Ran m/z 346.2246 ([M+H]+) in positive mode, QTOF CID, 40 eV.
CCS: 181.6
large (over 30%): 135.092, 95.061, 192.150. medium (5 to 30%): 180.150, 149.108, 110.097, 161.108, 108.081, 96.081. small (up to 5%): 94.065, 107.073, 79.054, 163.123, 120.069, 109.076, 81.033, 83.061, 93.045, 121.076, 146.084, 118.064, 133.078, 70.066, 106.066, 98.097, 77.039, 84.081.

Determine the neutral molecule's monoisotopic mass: 345.2165
PRECURSOR_FORMULA: C18H28N5O2+
Exercise: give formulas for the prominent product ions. 192.150 C11H18N3+; 180.150 C10H18N3+; 149.108 C9H13N2+; 135.092 C8H11N2+; 95.061 C5H7N2+
Peak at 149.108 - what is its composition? C9H13N2+
Proposed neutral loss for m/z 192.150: C7H10N2O2
What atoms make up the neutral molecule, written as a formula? C18H27N5O2
Ring/double-bond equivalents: 8
Structural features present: tertiary amine; urea; piperidine; furan; pyrazole
Top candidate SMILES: CN(CC1CCCN(C)C1c1cnn(C)c1)C(=O)NCc1ccoc1
